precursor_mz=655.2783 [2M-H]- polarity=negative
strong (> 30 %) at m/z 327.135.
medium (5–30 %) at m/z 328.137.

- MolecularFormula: C18H20N2O4
- Instrument: Bruker timsTOF Pro 2
- Which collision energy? 20 eV
- Collision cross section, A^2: 242.1
